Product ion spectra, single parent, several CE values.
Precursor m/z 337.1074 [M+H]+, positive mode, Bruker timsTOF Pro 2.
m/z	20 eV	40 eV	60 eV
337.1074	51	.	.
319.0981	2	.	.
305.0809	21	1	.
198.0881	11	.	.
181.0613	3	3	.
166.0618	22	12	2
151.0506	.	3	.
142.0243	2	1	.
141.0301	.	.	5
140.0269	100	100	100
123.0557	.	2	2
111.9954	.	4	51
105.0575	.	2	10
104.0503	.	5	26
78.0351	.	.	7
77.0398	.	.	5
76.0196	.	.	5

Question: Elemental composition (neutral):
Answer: C15H17ClN4O3
Question: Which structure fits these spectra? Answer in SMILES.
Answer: COCCn1nc(C(=O)NC(C)c2ccc(Cl)cn2)ccc1=O
